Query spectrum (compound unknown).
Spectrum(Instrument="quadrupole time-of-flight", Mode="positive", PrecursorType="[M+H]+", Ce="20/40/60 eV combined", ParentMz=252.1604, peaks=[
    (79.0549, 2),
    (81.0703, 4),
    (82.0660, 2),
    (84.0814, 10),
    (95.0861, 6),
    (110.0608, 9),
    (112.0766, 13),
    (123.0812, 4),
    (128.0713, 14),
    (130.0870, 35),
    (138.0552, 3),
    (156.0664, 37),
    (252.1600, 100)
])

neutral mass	251.1521
diagnostic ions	84.0814 = tetrahydropyridinium (piperidine type)
formula	C14H21NO3
groups	carboxylic acid, amide, piperidine
smiles	C(=O)(CC1=CCCCC1)N1CCC(C(=O)O)CC1
